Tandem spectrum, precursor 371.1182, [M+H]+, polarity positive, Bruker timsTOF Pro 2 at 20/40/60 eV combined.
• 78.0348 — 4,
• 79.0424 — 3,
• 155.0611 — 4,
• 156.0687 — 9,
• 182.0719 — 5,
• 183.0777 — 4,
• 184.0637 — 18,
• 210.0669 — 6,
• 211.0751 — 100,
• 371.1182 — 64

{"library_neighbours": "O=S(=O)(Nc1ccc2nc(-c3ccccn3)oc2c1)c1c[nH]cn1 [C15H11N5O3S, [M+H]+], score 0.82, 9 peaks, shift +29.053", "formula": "C18H18N4O3S", "smiles": "CC(C)(C#N)CCS(=O)(=O)Nc1ccc2nc(-c3ccccn3)oc2c1"}
